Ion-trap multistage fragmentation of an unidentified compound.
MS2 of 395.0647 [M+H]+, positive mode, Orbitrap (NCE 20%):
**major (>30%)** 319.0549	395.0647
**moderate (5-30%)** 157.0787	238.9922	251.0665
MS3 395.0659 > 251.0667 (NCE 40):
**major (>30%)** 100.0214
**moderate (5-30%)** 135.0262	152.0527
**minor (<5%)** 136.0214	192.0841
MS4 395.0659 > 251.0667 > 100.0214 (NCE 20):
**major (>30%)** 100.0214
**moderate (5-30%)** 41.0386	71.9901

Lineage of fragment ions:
C18H20ClN2O2S2+ -(C6H5ClO2)-> C12H15N2S2+ -(C8H9NS)-> C4H6NS+
1. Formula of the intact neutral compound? C18H19ClN2O2S2
2. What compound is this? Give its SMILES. CC1(C)CC2(CC(c3cccs3)c3cc(Cl)c(O)cc3O2)NC(=S)N1
